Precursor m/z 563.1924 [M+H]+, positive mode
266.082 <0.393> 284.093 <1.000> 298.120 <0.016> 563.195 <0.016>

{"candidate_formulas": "C32H26N4O6 (-0.2 ppm), C19H36ClF5N4O3S2 (+2.4 ppm), C28H33F2N2O4PS (-2.8 ppm); 326 CHNOPSFCl formulas within 5 ppm", "formula": "C32H26N4O6", "fragments": "266.082 C16H12NO3+", "rdbe": "22", "smiles": "COc1cc2nccc(Oc3ccc(NC(=O)c4cc5c(n(-c6ccccc6)c4=O)CCCC5=O)nc3)c2cc1OC", "instrument": "Orbitrap ID-X", "collision_energy": "45% (normalized)"}
